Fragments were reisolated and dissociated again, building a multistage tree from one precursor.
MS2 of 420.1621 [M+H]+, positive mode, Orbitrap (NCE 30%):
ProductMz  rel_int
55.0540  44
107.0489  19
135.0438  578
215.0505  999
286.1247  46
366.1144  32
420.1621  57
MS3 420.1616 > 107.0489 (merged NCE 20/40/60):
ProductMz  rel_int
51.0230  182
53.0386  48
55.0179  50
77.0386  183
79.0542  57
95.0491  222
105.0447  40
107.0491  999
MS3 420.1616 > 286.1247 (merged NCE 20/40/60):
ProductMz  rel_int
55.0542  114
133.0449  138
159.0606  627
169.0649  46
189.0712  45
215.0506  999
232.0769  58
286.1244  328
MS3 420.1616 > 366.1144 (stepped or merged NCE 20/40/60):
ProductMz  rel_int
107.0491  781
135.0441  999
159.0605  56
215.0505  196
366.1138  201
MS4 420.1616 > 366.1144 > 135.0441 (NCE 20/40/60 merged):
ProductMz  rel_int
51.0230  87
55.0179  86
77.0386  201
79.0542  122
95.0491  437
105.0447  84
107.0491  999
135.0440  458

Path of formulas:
C25H23FNO4+ -(C18H16FNO3)-> C7H7O+
C25H23FNO4+ -(C8H6O2)-> C17H17FNO2+
C25H23FNO4+ -(C4H6)-> C21H17FNO4+ -(C13H10FNO2)-> C8H7O2+
formula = C25H22FNO4
smiles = O=C(O)c1ccc(CN(CC2CC2)C(=O)c2ccc(Oc3ccccc3F)cc2)cc1
